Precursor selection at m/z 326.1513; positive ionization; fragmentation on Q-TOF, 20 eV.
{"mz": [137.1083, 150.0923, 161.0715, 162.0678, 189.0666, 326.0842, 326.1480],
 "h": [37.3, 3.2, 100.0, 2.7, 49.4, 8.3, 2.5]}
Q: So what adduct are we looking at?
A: [M+H]+
Q: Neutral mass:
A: 325.1426
Q: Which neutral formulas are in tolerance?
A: C9H24N7O2PS (-2.9 ppm), C18H19N3O3 (+4.3 ppm), C10H20F5N3O3 (+4.7 ppm), C12H20N7O2P (+7.4 ppm), C11H16FN9O2 (+9.0 ppm); 36 CHNOPSFCl formulas within 10 ppm
Q: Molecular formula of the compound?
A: C18H19N3O3
Q: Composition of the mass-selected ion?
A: C18H20N3O3+
Q: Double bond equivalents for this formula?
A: 11
Q: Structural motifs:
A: amide, alcohol, benzene ring, imidazole
Q: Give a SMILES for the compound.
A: Cn1c(=O)n(CC(=O)Nc2ccc(CCO)cc2)c2ccccc21
Q: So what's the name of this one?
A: N-[4-(2-hydroxyethyl)phenyl]-2-(3-methyl-2-oxo-2,3-dihydro-1H-1,3-benzodiazol-1-yl)acetamide
